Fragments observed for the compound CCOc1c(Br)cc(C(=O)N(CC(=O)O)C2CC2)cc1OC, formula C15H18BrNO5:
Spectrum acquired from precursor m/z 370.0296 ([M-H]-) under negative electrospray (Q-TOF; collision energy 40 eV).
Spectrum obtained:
over 30%:
78.919 [Br-]
5 to 30%:
203.059 [C11H9NO3-] 216.066 [C12H10NO3-]
up to 5%:
176.036 188.036
Collision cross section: 177.7
